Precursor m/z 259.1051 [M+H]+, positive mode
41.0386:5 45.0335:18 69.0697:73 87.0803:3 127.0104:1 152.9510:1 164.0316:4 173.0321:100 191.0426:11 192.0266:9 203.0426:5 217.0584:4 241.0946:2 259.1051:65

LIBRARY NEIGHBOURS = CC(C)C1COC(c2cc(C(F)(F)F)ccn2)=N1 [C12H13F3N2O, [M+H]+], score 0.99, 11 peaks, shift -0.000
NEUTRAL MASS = 258.0980
FORMULA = C12H13F3N2O
SMILES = CC(C)C1COC(c2ccc(C(F)(F)F)cn2)=N1
INSTRUMENT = Orbitrap ID-X
COLLISION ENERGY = NCE 30
